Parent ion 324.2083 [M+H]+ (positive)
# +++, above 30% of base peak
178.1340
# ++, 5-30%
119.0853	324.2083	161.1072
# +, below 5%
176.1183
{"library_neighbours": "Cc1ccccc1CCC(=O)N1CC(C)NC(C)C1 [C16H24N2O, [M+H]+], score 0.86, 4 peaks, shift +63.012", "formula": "C20H25N3O", "fragments": "178.1340 C10H16N3+, 176.1183 C10H14N3+, 161.1072 C10H13N2+, 119.0853 C9H11+", "rdbe": "10", "smiles": "CCc1ccc(CC(=O)N2CCC(c3nccc(C)n3)CC2)cc1", "name": "2-(4-ethylphenyl)-1-[4-(4-methylpyrimidin-2-yl)piperidin-1-yl]ethan-1-one", "instrument": "Orbitrap ID-X", "collision_energy": "NCE 30%"}
